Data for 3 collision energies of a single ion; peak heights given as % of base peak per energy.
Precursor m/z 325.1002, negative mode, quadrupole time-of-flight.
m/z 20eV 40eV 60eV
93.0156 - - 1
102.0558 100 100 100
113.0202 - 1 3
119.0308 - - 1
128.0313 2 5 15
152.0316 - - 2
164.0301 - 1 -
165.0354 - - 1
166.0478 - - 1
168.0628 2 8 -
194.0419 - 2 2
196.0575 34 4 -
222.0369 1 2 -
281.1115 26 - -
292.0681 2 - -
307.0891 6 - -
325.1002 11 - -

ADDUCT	[M-H]-
FORMULA	C15H16F2N2O4
SMILES	CC(C(=O)O)N(C)C(=O)C1CCN(c2cc(F)cc(F)c2)C1=O
